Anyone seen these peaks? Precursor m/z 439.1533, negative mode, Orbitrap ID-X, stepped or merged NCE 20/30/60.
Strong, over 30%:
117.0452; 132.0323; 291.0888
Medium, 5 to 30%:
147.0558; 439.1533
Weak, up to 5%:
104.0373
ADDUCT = [M-H]-
PRECURSOR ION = C24H19N6O3-
FORMULA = C24H20N6O3
RDBE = 18
GROUPS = amide, methoxy, benzene ring, pyridine, imidazole, pyrazole
SMILES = COc1ccn2c(C(=O)Nc3ccc(NC(=O)c4cc5ccccn5n4)cc3C)cnc2c1
